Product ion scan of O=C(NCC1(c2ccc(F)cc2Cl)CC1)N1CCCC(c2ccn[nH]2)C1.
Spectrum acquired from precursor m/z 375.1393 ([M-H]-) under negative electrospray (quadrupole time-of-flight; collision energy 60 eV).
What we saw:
strong (>30%): 150.1037 [C8H12N3-]
medium (5-30%): 81.0466 148.0882 [C8H10N3-]
weak (<5%): 93.0460 [C5H5N2-]
Ion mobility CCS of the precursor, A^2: 180.9
